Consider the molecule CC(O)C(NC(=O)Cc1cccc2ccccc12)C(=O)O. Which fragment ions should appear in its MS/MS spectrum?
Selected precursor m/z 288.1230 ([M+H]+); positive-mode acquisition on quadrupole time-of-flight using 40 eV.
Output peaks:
141.0705 100 [C11H9+] / 120.0661 3 [C4H10NO3+] / 115.0547 5 / 102.0551 6 [C4H8NO2+] / 74.0601 11 [C3H8NO+]
CCS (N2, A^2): 163.0
